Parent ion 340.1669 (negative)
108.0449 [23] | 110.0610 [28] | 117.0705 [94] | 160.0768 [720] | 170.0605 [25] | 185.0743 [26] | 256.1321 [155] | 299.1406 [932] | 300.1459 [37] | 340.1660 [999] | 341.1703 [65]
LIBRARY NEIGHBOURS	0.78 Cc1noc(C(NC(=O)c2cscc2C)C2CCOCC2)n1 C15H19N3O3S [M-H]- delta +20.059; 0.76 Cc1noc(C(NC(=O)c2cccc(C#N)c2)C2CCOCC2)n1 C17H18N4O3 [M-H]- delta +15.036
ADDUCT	[M-H]-
NEUTRAL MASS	341.1739
FORMULA	C19H23N3O3
FRAGMENTS	299.1406 C17H19N2O3-, 256.1321 C16H18NO2-, 160.0768 C10H10NO-, 117.0705 C9H9-
GROUPS	amide; benzene ring
SMILES	Cc1noc(C(NC(=O)c2cccc3c2CCC3)C2CCOCC2)n1
NAME	N-[(3-methyl-1,2,4-oxadiazol-5-yl)(oxan-4-yl)methyl]-2,3-dihydro-1H-indene-4-carboxamide
INSTRUMENT	Bruker timsTOF Pro 2
COLLISION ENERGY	stepped 20/40/60 eV
CCS	190.3
